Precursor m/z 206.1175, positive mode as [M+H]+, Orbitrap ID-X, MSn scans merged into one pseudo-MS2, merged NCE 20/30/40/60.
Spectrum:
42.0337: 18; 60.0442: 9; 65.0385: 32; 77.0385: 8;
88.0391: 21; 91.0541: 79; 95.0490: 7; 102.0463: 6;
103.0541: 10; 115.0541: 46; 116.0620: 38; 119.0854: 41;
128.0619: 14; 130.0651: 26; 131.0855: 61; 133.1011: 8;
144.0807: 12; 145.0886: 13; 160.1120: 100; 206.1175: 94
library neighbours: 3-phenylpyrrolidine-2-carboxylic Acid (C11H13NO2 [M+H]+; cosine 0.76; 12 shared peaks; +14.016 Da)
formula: C12H15NO2
precursor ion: C12H16NO2+
fragments: 160.1120 C11H14N+; 131.0855 C10H11+; 91.0541 C7H7+
smiles: Cc1cccc2c1CCN(CC(=O)O)C2
